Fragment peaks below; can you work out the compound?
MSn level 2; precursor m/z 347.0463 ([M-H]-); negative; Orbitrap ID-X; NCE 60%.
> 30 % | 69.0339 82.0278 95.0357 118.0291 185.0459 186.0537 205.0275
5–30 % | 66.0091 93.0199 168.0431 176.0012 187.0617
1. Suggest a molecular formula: C16H14Cl2N4O
2. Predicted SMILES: c1(CNc2ncn[nH]2)cc(Cl)ccc1OCc1ccccc1Cl
